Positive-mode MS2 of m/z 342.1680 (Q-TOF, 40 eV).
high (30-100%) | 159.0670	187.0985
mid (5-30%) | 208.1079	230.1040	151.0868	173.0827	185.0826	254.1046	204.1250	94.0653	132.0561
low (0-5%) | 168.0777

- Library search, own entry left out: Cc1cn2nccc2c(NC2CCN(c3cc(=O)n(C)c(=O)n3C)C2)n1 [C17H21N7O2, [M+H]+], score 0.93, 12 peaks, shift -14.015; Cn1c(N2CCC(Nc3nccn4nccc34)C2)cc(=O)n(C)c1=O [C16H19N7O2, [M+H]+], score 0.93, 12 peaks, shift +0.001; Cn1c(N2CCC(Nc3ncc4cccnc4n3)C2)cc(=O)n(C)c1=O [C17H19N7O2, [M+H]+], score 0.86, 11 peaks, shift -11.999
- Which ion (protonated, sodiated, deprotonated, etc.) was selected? [M+H]+
- Elemental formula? C16H19N7O2
- Name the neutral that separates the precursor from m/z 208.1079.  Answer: C6H6N4
- Functional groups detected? pyrrolidine, pyrimidine
- Annotated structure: N(c1ncnn2cccc12)C1CCN(c2cc(=O)n(C)c(=O)n2C)C1
